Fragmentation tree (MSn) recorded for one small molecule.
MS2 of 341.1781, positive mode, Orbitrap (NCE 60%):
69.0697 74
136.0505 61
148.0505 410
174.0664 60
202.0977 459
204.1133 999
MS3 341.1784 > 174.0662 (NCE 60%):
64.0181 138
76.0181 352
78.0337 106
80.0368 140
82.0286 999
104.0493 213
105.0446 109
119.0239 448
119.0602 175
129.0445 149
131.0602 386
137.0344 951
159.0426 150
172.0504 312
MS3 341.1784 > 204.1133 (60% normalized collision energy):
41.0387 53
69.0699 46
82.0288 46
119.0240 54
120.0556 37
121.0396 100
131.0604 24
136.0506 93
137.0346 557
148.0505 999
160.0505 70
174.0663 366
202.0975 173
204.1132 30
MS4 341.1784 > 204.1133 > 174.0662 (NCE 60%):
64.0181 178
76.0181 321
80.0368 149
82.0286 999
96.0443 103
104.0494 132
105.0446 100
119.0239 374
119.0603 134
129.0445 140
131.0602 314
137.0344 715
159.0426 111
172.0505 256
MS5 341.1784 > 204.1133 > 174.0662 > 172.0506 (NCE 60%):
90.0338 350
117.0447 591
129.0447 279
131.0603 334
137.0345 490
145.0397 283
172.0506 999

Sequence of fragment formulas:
C16H23F2N4O2+ -(C7H15F2NO)-> C9H8N3O+
C16H23F2N4O2+ -(C5H9F2NO)-> C11H14N3O+ -(C2H6)-> C9H8N3O+ -(H2)-> C9H6N3O+
ADDUCT	[M+H]+
FORMULA	C16H22F2N4O2
SMILES	c1cc(NC(=O)N2CCOCC(F)(F)C2)cnc1N1CCCCC1
